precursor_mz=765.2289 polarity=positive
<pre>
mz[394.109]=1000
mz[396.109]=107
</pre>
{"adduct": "[2M+Na]+", "neutral_mass": "371.1191", "formula": "C20H21NO4S", "rdbe": "11", "instrument": "Bruker timsTOF Pro 2", "collision_energy": "40 eV", "ccs": "263.1"}
